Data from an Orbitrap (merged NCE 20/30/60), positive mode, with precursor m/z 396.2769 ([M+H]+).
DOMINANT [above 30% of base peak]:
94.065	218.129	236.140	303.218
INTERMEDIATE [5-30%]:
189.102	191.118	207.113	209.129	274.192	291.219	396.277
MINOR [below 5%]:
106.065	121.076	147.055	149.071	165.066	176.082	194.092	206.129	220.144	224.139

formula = C23H33N5O
smiles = CCCn1nc(C(=O)N2CCCCC2)c2c1CCC(NCCc1ccncc1)C2
